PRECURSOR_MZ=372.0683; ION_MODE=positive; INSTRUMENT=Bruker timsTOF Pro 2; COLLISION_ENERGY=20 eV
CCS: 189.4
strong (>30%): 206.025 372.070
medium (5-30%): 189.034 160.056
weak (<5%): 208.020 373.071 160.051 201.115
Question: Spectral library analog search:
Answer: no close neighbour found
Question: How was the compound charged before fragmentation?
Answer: [M+Na]+
Question: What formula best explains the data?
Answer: C17H16FNO4S
Question: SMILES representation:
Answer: CC(NC(=O)c1cc2c(s1)CCOC2)(C(=O)O)c1ccc(F)cc1
